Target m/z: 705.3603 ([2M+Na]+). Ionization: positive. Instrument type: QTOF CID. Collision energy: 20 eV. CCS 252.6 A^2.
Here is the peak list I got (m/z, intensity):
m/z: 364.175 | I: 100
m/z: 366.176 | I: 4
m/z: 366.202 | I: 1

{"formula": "C18H23N5O2", "fragments": "364.175 C18H23N5NaO2+"}
